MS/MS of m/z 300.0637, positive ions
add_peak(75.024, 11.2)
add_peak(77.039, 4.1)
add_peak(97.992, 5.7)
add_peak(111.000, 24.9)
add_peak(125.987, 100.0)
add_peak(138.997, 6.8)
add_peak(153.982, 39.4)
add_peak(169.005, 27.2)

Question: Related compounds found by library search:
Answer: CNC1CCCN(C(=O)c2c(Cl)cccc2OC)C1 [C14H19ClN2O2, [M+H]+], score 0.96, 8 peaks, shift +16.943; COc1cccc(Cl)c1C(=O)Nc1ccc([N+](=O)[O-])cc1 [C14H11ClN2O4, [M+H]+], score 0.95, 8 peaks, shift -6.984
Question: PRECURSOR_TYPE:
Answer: [M+H]+
Question: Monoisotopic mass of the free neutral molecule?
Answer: 299.0561
Question: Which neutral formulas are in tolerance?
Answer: C12H6FN7O2 (-0.9 ppm), C13H14ClNO5 (+1.2 ppm), C17H11F2NS (-5.4 ppm), C11H10F5NO3 (-5.6 ppm), C12H15ClN3O2P (-8.8 ppm); 53 CHNOPSFCl formulas within 10 ppm
Question: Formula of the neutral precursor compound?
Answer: C13H14ClNO5
Question: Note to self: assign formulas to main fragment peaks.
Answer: 169.005 C8H6ClO2+, 153.982 C7H3ClO2+, 138.997 C7H4ClO+, 125.987 C6H3ClO+, 111.000 C6H4Cl+, 97.992 C5H3Cl+, 77.039 C6H5+, 75.024 C6H3+
Question: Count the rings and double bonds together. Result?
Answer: 7
Question: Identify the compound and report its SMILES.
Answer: COc1cccc(Cl)c1C(=O)N1CCOC(C(=O)O)C1
Question: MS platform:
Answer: Bruker timsTOF Pro 2
Question: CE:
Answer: 60 eV
Question: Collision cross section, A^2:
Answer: 157.3
